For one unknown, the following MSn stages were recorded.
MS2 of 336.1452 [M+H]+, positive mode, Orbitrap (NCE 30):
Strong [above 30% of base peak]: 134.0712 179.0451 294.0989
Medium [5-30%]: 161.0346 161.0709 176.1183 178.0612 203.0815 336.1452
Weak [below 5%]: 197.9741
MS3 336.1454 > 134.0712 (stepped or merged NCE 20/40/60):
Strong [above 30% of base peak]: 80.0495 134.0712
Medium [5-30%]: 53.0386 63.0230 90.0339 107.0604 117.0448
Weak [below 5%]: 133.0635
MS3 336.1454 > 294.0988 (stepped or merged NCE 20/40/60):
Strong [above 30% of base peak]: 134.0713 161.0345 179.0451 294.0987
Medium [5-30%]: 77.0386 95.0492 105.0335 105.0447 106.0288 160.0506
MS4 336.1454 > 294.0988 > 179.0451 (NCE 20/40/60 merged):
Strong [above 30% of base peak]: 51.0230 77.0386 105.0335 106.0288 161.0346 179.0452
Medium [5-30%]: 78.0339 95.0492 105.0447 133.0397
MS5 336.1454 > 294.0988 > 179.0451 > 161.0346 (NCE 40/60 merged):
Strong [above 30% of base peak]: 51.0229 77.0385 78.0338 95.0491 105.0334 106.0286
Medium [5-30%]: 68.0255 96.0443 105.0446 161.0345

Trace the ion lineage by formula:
C18H18N5O2+ -(C11H10N2O2)-> C7H8N3+
C18H18N5O2+ -(C3H6)-> C15H12N5O2+
Which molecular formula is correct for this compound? C18H17N5O2. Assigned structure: CC(C)n1ncc2ccc(NC(=O)c3cc(-c4ccco4)[nH]n3)cc21.
